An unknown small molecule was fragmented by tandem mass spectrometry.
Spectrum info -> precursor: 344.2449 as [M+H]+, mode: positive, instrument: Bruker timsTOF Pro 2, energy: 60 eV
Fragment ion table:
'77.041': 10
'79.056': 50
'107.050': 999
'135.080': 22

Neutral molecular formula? C19H29N5O. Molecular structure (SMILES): c1cc(CN2CCN(Cc3nnc(CC)n3C)CC2)ccc1OCC.
